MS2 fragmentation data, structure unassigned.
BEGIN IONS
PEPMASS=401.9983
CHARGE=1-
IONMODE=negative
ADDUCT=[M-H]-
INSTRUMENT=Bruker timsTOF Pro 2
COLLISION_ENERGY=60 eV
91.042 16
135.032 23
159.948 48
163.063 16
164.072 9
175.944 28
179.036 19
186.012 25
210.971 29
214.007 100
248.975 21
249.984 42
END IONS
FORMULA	C16H15Cl2NO5S
NAME	ethyl 4-(3,4-dichloro-2-methoxybenzenesulfonamido)benzoate
SMILES	CCOC(=O)c1ccc(NS(=O)(=O)c2ccc(Cl)c(Cl)c2OC)cc1
